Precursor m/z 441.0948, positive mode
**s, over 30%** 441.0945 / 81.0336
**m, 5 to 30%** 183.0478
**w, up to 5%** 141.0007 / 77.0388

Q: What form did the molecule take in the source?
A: [M+H]+
Q: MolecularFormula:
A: C22H20N2O4S2
Q: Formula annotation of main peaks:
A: 183.0478 C9H11O2S+, 81.0336 C5H5O+
Q: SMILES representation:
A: O=c1c2ccccc2nc(SCCCS(=O)(=O)c2ccccc2)n1Cc1ccco1
Q: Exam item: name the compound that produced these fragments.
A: 2-{[3-(benzenesulfonyl)propyl]sulfanyl}-3-[(furan-2-yl)methyl]-3,4-dihydroquinazolin-4-one
Q: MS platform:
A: Bruker timsTOF Pro 2
Q: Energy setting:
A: 20/40/60 eV combined
Q: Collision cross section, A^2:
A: 200.1
